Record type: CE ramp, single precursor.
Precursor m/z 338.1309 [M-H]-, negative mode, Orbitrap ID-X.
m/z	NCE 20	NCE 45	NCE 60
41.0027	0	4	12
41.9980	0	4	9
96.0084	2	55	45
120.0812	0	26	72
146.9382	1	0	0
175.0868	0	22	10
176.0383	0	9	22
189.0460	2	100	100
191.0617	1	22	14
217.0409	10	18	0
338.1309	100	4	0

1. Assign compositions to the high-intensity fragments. 175.0868 C10H11N2O-; 120.0812 C8H10N-; 41.0027 C2HO-
2. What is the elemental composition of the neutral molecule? C19H18FN3O2
3. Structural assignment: Cc1ccc(C)c(NC(=O)Cn2[nH]c(-c3ccc(F)cc3)cc2=O)c1
4. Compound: N-(2,5-DIMETHYLPHENYL)-2-[3-(4-FLUOROPHENYL)-5-OXO-2,5-DIHYDRO-1H-PYRAZOL-1-YL]ACETAMIDE
